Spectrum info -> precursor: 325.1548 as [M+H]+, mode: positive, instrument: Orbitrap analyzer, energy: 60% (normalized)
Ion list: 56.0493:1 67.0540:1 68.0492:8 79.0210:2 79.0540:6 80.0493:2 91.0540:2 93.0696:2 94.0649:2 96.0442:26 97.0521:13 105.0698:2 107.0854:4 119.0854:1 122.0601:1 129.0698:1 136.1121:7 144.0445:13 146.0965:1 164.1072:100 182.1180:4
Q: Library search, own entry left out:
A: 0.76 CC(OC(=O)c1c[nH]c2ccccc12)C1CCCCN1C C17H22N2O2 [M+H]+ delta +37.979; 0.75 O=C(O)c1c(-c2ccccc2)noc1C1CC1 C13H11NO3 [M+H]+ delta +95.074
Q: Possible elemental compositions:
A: C19H20N2O3 (+0.4 ppm), C11H22ClFN6O2 (-0.5 ppm), C16H21FN2O4 (-3.1 ppm); 21 CHNOPSFCl formulas within 5 ppm
Q: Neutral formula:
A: C19H20N2O3
Q: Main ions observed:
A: 164.1072 C10H14NO+, 97.0521 C5H7NO+, 96.0442 C5H6NO+
Q: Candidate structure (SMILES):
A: O=C(OC1CC2CC3CC(C1)N2CC3=O)c1c[nH]c2ccccc12
Q: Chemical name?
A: dolasetron
